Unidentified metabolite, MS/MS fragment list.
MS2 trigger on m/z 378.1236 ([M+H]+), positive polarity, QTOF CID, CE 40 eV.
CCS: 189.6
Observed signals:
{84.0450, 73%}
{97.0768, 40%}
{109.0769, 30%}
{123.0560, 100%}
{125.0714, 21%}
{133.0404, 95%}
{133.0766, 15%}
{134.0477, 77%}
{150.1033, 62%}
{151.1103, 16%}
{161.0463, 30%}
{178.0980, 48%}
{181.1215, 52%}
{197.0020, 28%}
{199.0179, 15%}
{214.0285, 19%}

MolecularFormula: C16H19N5O4S
SMILES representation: CCn1cc(C2OCCC2NS(=O)(=O)c2cnc3onc(C)c3c2)cn1
